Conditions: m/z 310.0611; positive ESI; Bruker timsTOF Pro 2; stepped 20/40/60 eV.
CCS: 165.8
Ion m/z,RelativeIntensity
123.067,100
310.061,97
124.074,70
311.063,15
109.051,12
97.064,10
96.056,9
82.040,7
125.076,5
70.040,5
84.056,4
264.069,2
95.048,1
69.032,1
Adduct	[M+H]+
Formula	C11H11N5O4S
Smiles	c1cc([N+](=O)[O-])ccc1S(=O)(=O)N1CCCn2ncnc21
